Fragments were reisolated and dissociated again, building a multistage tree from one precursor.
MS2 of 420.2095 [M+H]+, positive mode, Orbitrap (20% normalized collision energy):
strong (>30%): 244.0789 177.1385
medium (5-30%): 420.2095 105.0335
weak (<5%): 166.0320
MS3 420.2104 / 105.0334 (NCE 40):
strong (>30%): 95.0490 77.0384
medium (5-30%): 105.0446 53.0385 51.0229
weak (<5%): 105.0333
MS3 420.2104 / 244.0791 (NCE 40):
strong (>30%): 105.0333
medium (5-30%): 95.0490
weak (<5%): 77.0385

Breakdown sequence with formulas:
C25H30N3OS+, minus C18H25N3S gives C7H5O+
C25H30N3OS+, minus C11H16N2 gives C14H14NOS+
From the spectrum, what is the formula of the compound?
C25H29N3OS
Structure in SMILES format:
c1cccc(C(=O)Nc2sc(CC)cc2CN2CCN(Cc3ccccc3)CC2)c1
